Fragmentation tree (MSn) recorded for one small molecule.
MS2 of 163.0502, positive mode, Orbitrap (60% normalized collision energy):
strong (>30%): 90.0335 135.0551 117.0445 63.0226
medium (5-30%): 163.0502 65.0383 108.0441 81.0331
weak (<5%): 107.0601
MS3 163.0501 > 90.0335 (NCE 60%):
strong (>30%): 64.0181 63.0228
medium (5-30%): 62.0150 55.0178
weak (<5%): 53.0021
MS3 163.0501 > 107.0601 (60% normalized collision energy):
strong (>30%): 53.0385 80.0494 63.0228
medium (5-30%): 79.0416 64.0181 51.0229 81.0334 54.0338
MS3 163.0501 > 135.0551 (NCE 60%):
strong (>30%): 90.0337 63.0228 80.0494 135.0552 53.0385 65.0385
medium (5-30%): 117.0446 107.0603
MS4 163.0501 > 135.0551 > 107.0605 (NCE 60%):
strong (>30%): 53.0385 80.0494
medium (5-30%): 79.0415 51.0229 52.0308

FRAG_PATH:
C8H7N2O2+ -(C2O2)-> C6H7N2+
C8H7N2O2+ -(CO)-> C7H7N2O+ -(CO)-> C6H7N2+
- Which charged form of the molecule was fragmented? [M+H]+
- State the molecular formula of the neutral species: C8H6N2O2
- Molecular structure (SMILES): O=C(O)c1cccn2ccnc12
